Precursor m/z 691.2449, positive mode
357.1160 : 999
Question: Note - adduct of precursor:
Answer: [2M+Na]+
Question: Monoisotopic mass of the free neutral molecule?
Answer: 334.1264
Question: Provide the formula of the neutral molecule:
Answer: C16H19FN4OS
Question: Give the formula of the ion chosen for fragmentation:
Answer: C32H38F2N8NaO2S2+
Question: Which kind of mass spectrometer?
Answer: Bruker timsTOF Pro 2
Question: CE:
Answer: 60 eV
Question: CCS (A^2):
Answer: 250.1
